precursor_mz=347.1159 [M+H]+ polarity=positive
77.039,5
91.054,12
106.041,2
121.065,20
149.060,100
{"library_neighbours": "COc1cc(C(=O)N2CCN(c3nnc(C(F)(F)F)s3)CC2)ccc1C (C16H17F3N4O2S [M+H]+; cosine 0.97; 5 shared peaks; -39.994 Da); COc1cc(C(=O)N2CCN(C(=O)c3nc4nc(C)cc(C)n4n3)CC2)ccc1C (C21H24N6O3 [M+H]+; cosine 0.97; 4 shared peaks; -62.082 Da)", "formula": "C18H19ClN2O3", "smiles": "COc1ccc(C(=O)NCCNC(=O)c2ccccc2Cl)c(C)c1", "instrument": "Bruker timsTOF Pro 2", "collision_energy": "stepped 20/40/60 eV", "ccs": "184.4"}
